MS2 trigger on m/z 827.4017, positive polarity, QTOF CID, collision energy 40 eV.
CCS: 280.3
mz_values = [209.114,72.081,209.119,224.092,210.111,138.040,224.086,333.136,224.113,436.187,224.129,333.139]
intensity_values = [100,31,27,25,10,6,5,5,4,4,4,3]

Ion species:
[2M+H]+
Monoisotopic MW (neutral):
413.1976
Neutral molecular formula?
C20H24FN7O2
Structure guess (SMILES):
CC(C)C(NC(=O)NC1CCC(c2ccc(F)cc2)C1)c1nc(-c2nnc[nH]2)no1
